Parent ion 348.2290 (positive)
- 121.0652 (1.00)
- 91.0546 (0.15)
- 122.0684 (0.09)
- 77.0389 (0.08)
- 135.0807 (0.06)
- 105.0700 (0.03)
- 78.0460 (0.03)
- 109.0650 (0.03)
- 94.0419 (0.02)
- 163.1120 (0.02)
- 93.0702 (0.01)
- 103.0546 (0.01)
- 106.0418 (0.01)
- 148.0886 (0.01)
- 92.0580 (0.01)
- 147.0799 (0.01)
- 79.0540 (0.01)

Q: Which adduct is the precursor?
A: [M+H]+
Q: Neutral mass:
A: 347.2209
Q: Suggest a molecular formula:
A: C19H29N3O3
Q: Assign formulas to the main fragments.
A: 121.0652 C8H9O+; 105.0700 C8H9+; 91.0546 C7H7+; 77.0389 C6H5+
Q: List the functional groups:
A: amide; lactam; methoxy; tertiary amine; benzene ring; piperazine
Q: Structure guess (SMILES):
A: CCC1C(=O)NCCN1CC(=O)NC(c1ccc(OC)cc1)C(C)C
Q: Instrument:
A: Bruker timsTOF Pro 2
Q: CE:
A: 60 eV
Q: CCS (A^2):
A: 190.4
